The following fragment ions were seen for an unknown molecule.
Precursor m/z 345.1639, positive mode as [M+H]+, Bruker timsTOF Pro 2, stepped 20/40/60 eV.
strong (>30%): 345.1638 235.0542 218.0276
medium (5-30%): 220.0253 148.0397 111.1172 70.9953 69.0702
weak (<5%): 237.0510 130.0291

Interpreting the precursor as [M+H]+ gives M = 345.1639 - 1.0073, i.e. 344.1566 Da.
Formula: C19H24N2O2S, +2.3 ppm, RDBE 9 (one of 64 candidates at 10 ppm).
Given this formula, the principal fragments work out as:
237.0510 C14H9N2S+, loss of C5H16O2
218.0276 C11H8NO2S+, loss of C8H17N
111.1172 C8H15+, loss of C11H10N2O2S
69.0702 C5H9+, loss of C14H16N2O2S
Fragment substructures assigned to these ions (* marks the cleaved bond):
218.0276 *Cc1csc(-c2cccc(C(=O)O)c2)n1
111.1172 *C1CCCCC1(C)C
69.0702 *CCC(*)(C)C
Identification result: 3-(4-{[(2,2-dimethylcyclohexyl)amino]methyl}-1,3-thiazol-2-yl)benzoic acid (C19H24N2O2S) with SMILES CC1(C)CCCCC1NCc1csc(-c2cccc(C(=O)O)c2)n1.
